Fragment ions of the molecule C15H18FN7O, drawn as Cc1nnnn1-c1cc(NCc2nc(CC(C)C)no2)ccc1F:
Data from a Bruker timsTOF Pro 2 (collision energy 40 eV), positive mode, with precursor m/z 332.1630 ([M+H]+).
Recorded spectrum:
mz=104.050 I=36 / mz=108.025 I=40 id=C6H3FN+ / mz=110.041 I=117 id=C6H5FN+ / mz=117.046 I=42 / mz=122.041 I=55 id=C7H5FN+ / mz=123.049 I=52 id=C7H6FN+ / mz=125.072 I=39 id=C6H9N2O+ / mz=131.061 I=445 / mz=137.052 I=142 / mz=149.052 I=213 / mz=150.060 I=733 / mz=158.072 I=144 / mz=159.067 I=54 / mz=160.086 I=38 / mz=161.053 I=37 / mz=163.067 I=120 / mz=164.065 I=80 / mz=165.071 I=115 / mz=176.063 I=80 id=C9H7FN3+ / mz=178.078 I=1000 id=C9H9FN3+
Collision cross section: 182.0
